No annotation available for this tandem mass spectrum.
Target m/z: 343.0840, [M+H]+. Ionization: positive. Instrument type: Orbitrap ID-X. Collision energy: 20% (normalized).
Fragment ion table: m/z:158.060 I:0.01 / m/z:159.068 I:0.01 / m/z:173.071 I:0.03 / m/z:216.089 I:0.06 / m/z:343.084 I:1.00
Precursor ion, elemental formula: C18H16ClN2O3+. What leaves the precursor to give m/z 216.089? C6H4ClO. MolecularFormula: C18H15ClN2O3. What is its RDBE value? 12. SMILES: O=C(COc1ccc(Cl)cc1)NCc1cncc(-c2ccco2)c1.
